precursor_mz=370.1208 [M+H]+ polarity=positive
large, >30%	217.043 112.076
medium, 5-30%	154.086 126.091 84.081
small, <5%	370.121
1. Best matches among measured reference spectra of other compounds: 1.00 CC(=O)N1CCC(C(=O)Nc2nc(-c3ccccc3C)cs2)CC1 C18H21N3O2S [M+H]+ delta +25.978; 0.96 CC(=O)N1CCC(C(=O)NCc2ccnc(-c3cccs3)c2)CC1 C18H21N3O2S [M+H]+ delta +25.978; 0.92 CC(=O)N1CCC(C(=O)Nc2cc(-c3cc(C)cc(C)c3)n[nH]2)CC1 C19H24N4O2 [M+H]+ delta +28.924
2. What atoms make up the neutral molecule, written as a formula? C19H19N3O3S
3. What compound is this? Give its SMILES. CC(=O)N1CCC(C(=O)Nc2nc(-c3cc4ccccc4o3)cs2)CC1
4. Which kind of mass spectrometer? Orbitrap ID-X
5. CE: NCE 30%
